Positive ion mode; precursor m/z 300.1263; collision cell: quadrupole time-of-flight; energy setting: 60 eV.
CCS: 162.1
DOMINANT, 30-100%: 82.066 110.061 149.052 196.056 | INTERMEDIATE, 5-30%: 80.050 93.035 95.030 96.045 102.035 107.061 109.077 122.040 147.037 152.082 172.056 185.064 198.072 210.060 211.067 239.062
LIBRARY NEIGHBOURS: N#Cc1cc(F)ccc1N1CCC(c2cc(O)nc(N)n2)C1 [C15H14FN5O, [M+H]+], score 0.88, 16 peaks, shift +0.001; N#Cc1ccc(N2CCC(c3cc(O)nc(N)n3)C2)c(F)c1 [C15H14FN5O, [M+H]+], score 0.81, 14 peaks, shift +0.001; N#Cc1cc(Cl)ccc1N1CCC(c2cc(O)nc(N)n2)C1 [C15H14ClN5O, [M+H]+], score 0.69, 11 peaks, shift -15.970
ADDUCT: [M+H]+
NEUTRAL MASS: 299.1182
FORMULA: C15H14FN5O
FRAGMENTS: 239.062 C14H8FN2O+; 172.056 C11H7FN+; 152.082 C7H10N3O+; 149.052 C8H6FN2+; 147.037 C8H4FN2+; 122.040 C7H5FN+; 95.030 C6H4F+
GROUPS: aniline nitrogen, nitrile, benzene ring, pyrrolidine, pyrimidine, aryl fluoride
SMILES: N#Cc1c(F)cccc1N1CCC(c2cc(O)nc(N)n2)C1
